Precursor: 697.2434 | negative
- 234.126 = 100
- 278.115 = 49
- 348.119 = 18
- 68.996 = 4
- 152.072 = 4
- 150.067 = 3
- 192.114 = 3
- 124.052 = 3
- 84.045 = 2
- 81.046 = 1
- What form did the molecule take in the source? [2M-H]-
- MolecularFormula: C14H18F3N3O4
- Give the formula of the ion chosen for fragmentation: C28H35F6N6O8-
- Assign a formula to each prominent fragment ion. 152.072 C8H10NO2-; 150.067 C7H8N3O-; 68.996 CF3-
- Give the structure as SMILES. Cn1ncc(C(=O)O)c1C(=O)N1CCC(C(C)(O)C(F)(F)F)CC1
- Which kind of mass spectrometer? Bruker timsTOF Pro 2
- Collision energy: 60 eV
- Collision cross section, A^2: 243.1
